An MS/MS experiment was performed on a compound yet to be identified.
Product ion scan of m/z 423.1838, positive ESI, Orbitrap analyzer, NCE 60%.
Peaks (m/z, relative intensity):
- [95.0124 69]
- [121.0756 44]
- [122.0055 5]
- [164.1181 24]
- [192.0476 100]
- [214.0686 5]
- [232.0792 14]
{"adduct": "[M+H]+", "formula": "C23H26N4O2S", "smiles": "O=C(Nc1sc2c(c1CN1CCN(c3ccccn3)CC1)CCCC2)c1ccco1"}
